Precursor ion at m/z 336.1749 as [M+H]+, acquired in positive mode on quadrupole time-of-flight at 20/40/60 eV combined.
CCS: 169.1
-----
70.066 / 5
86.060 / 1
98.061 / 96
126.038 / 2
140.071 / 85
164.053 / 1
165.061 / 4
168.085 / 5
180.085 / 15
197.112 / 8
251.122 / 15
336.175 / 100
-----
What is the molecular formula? C17H25N3O2S. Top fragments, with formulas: 251.122 C13H19N2OS+, 197.112 C10H17N2S+, 180.085 C10H14NS+, 140.071 C7H10NO2+, 98.061 C5H8NO+. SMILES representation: Cc1nc(C2CCCN(C(=O)CCN3CCCC3=O)C2)sc1C.
